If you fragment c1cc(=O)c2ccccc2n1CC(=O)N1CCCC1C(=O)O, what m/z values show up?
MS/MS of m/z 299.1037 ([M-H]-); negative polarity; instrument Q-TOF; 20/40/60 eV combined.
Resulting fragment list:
114.0563:524[C5H8NO2-] 128.0508:38[C9H6N-] 144.0459:547[C9H6NO-] 158.0613:72[C10H8NO-] 184.0407:999[C11H6NO2-] 186.0560:31[C11H8NO2-] 255.1145:380[C15H15N2O2-] 299.1043:403[C16H15N2O4-]
CCS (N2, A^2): 171.2
